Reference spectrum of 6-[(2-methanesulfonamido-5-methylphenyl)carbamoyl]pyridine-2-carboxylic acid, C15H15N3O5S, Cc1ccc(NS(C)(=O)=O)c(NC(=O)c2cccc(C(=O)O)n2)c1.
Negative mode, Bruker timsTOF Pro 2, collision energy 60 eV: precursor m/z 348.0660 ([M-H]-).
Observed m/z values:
strong (>30%): 78.986 147.056 208.086
medium (5-30%): 63.962 91.030 132.031 208.093
weak (<5%): 119.053 146.055 196.082 196.086
